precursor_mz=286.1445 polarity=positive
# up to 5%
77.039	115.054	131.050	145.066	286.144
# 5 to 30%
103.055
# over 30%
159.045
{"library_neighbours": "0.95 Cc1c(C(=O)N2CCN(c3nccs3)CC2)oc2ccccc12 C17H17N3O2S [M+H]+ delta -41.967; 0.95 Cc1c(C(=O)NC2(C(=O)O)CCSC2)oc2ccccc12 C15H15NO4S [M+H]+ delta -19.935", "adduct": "[M+H]+", "candidate_formulas": "C17H19NO3 (+2.6 ppm), C15H21F2NS (+3.3 ppm), C7H20FN7O2S (-3.9 ppm), C10H24FN3OS2 (+9.6 ppm); 23 CHNOPSFCl formulas within 10 ppm", "formula": "C17H19NO3", "precursor_ion": "C17H20NO3+", "diagnostic_ions": "77.039 = phenyl", "smiles": "Cc1c(C(=O)N2CCCC3COCC32)oc2ccccc12", "instrument": "Bruker timsTOF Pro 2", "collision_energy": "40 eV", "ccs": "164.2"}
